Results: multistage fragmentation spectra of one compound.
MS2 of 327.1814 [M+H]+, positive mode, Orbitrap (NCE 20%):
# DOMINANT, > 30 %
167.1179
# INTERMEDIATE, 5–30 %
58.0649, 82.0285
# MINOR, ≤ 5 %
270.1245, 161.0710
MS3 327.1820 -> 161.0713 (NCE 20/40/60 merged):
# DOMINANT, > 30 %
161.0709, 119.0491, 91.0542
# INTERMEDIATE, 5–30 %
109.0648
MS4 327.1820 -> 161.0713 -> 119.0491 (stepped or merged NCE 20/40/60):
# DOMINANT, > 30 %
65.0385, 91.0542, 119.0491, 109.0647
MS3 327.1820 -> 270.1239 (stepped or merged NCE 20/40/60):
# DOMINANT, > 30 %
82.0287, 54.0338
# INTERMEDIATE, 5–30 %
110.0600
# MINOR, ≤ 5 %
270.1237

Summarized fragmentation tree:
C18H23N4O2+ -(C9H14N2O)-> C9H9N2O+ -(CH2N2)-> C8H7O+
C18H23N4O2+ -(C3H7N)-> C15H16N3O2+
1. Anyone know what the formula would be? C18H22N4O2
2. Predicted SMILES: c1c(C)cccc1-c1nnc(C(C)N(C)Cc2conc2CC)o1
